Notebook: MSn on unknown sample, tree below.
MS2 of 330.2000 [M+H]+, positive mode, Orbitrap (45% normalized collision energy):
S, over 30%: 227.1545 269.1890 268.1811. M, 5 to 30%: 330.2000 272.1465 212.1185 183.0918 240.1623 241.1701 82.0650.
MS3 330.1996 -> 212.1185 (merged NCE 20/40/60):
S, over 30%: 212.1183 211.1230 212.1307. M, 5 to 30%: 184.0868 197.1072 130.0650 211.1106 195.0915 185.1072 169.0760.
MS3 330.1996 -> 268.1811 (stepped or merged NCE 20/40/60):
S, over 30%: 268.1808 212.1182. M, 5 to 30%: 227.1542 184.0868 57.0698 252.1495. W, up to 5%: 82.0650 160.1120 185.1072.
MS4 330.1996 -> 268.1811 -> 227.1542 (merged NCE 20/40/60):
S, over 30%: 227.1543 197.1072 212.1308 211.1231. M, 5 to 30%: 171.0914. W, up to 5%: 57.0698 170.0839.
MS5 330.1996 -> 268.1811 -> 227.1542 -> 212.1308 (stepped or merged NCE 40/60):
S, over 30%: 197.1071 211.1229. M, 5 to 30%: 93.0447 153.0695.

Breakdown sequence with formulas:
C19H28N3S+ -(C6H14S)-> C13H14N3+
C19H28N3S+ -(C2H6S)-> C17H22N3+ -(C2H3N)-> C15H19N2+ -(CH3)-> C14H16N2+
1. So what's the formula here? C19H27N3S
2. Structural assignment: CCSC1=NC2(CCNCC2)N=C1c1ccc(C(C)(C)C)cc1
